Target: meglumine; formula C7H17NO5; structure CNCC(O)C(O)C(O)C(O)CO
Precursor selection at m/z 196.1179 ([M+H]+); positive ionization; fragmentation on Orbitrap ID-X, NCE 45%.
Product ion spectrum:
mz = [43.0180, 44.0496, 45.0336, 57.0336, 58.0652, 61.0285, 69.0335, 70.0652, 74.0601, 83.0492, 85.0285, 178.1078];
intensity = [0.12, 1.00, 0.18, 0.14, 0.44, 0.29, 0.23, 0.16, 0.25, 0.11, 0.11, 0.09];
